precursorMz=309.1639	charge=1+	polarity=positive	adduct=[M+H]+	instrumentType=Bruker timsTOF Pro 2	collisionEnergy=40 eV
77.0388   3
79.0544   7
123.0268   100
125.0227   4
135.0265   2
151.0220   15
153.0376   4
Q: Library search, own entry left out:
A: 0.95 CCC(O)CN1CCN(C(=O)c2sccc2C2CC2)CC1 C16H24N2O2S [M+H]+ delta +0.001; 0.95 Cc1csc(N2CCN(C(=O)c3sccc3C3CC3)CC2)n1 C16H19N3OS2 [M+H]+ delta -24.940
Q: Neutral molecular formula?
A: C16H24N2O2S
Q: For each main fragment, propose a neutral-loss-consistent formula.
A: 153.0376 C8H9OS+; 151.0220 C8H7OS+; 123.0268 C7H7S+; 79.0544 C6H7+
Q: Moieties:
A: amide; alcohol; tertiary amine; piperazine; thiophene
Q: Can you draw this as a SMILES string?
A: CC(C)(O)CN1CCN(C(=O)c2sccc2C2CC2)CC1
